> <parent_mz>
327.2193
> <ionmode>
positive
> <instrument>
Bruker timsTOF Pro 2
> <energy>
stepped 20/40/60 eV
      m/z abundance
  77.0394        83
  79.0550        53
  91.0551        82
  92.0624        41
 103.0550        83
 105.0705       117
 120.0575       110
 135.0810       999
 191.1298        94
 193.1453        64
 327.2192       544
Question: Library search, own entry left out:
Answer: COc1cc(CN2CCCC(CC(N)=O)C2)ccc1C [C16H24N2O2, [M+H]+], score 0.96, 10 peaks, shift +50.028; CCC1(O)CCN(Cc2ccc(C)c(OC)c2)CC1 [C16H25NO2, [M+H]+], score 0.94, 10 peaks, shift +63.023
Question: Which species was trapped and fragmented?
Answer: [M+H]+
Question: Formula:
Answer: C19H26N4O
Question: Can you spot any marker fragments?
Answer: 91.0551 = benzyl/tropylium, 77.0394 = phenyl
Question: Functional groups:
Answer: methoxy; tertiary amine; benzene ring; piperidine
Question: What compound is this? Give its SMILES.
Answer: COc1cc(CN2CCCC(c3n[nH]c(C4CC4)n3)C2)ccc1C
